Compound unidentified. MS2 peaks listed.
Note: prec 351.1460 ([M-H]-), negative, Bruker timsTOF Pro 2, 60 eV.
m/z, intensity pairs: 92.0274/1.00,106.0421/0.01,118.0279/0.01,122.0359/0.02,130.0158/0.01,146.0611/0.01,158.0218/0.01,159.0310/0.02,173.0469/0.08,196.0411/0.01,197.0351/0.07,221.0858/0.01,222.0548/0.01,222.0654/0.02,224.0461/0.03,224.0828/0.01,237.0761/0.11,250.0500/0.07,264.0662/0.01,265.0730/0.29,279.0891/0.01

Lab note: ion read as [M-H]-, so M = 351.1460 + 1.0073 = 352.1533 Da.
Formula: C19H20N4O3, -0.7 ppm, RDBE 12 (one of 59 candidates at 10 ppm).
Annotated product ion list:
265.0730 C14H9N4O2-, loss of C5H10O
237.0761 C13H9N4O-, loss of C6H10O2
173.0469 C8H5N4O-, loss of C11H14O2
We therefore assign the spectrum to Cc1nc2ccc(NC(=O)c3cccc(OCC4CCCO4)c3)cn2n1, a compound of formula C19H20N4O3.
